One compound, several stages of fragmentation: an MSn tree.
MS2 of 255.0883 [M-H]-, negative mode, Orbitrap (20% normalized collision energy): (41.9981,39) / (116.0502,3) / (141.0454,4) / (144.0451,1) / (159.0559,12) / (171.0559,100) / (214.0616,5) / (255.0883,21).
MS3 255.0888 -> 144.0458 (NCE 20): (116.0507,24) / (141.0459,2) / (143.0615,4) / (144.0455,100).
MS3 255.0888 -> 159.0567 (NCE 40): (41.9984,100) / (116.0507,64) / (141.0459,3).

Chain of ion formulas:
C13H11N4O2- -(C4H5N3O)-> C9H6NO-
C13H11N4O2- -(C4H4N2O)-> C9H7N2O-
1. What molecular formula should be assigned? C13H12N4O2
2. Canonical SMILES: Cc1noc(CNC(=O)c2cc3ccccc3[nH]2)n1
